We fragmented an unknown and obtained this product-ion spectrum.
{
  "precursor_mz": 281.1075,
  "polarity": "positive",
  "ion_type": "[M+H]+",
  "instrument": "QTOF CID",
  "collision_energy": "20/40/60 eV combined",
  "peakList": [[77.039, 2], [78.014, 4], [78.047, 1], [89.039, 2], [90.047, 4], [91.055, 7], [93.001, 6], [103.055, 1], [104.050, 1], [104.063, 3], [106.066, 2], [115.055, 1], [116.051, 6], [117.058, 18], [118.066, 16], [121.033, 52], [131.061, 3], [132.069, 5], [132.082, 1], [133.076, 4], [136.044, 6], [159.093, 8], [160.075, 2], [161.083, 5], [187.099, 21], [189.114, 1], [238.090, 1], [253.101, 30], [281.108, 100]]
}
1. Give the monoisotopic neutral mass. 280.0994
2. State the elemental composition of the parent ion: C12H17N4O2S+
3. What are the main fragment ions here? 187.099 C10H11N4+, 161.083 C8H9N4+, 121.033 C4H9O2S+, 93.001 C2H5O2S+, 91.055 C7H7+
4. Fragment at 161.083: C8H9N4+
5. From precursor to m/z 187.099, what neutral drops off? C2H6O2S
6. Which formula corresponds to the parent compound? C12H16N4O2S
7. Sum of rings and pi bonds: 7
8. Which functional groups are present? benzene ring
9. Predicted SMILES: CCS(=O)(=O)CCn1nnc(-c2ccccc2C)n1
